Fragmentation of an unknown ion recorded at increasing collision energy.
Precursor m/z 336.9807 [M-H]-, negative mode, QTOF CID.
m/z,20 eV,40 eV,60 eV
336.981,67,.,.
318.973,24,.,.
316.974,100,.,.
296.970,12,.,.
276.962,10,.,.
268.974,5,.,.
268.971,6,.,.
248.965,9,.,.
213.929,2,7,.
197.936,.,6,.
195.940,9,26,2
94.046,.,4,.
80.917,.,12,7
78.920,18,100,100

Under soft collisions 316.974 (C11H8BrF2N2O2-) leads; under hard collisions 78.920 (Br-) leads.
Formula: C11H10BrF3N2O2
Smiles: CN(CC(F)F)C(=O)C(=O)Nc1cc(Br)ccc1F
